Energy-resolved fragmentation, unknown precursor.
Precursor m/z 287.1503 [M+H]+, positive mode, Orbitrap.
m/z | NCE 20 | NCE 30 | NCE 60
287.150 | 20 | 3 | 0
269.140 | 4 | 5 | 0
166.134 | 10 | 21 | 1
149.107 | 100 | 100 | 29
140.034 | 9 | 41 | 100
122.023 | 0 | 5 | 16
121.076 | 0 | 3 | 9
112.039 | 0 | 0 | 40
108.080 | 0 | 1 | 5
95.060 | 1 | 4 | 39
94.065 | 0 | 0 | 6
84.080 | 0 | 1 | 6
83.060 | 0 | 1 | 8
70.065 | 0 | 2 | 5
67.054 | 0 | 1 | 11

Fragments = 166.134 C9H16N3+, 149.107 C9H13N2+, 122.023 C6H4NO2+, 95.060 C5H7N2+, 67.054 C5H7+
Formula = C15H18N4O2
Smiles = Cn1nccc1C1CCCCN1C(=O)c1ccc[nH]c1=O
